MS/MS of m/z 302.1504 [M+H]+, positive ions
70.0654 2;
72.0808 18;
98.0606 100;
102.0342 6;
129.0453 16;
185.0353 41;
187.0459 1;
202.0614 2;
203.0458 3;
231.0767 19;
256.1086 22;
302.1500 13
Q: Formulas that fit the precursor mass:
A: C16H19N3O3 (+1.6 ppm), C8H24ClN7OS (-6.8 ppm), C9H24FN5OS2 (+8.3 ppm); 31 CHNOPSFCl formulas within 10 ppm
Q: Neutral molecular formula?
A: C16H19N3O3
Q: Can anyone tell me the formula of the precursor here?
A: C16H20N3O3+
Q: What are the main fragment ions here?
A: 256.1086 C14H14N3O2+; 231.0767 C12H11N2O3+; 185.0353 C10H5N2O2+; 98.0606 C5H8NO+; 72.0808 C4H10N+
Q: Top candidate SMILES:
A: CCOC(=O)c1[nH]c2ccccc2c1NC(=O)N1CCCC1
Q: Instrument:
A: Bruker timsTOF Pro 2
Q: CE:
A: stepped 20/40/60 eV
Q: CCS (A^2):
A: 171.4
